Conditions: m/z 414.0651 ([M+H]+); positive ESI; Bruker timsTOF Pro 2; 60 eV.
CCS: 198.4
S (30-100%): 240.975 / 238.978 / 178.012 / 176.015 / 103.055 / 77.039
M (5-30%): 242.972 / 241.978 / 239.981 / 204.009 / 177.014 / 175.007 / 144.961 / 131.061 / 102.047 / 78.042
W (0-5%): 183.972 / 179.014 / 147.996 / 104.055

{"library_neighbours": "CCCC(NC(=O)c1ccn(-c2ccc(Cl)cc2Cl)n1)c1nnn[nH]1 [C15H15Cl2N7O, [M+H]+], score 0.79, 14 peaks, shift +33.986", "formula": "C18H13Cl2N7O", "diagnostic_ions": "77.039 = phenyl", "smiles": "O=C(NC(c1ccccc1)c1nn[nH]n1)c1ccn(-c2ccc(Cl)cc2Cl)n1"}
